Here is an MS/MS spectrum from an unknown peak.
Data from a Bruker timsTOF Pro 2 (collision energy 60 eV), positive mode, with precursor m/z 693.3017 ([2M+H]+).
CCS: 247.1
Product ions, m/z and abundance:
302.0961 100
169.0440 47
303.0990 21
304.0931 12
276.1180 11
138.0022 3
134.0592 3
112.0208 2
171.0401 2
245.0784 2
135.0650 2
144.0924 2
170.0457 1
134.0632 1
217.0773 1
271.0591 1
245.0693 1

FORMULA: C17H22N4O2S
SMILES: CCNC(=O)c1ccc(NCc2csc(CC(=O)NC)n2)c(C)c1
NAME: N-ethyl-3-methyl-4-[({2-[(methylcarbamoyl)methyl]-1,3-thiazol-4-yl}methyl)amino]benzamide
